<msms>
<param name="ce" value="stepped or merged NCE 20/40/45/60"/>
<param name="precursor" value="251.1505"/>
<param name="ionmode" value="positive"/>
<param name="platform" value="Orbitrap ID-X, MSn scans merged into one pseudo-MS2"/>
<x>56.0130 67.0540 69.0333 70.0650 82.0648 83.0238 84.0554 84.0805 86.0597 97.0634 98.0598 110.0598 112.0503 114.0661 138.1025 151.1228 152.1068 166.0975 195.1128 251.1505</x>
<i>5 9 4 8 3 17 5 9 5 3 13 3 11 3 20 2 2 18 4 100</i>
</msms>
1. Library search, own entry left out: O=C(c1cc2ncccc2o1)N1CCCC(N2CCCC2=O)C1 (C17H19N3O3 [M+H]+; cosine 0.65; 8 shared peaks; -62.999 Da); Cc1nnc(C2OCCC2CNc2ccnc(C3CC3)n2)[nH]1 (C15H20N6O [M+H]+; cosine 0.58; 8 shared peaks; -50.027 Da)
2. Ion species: [M+H]+
3. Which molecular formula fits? C12H18N4O2
4. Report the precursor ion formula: C12H19N4O2+
5. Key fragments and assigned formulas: 166.0975 C8H12N3O+; 138.1025 C7H12N3+; 112.0503 C4H6N3O+; 98.0598 C5H8NO+; 83.0238 C3H3N2O+
6. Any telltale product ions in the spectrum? 84.0805 = tetrahydropyridinium (piperidine type); 70.0650 = pyrrolinium (proline/pyrrolidine immonium)
7. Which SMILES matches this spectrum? Cc1nnc(N2CCCC(N3CCCC3=O)C2)o1
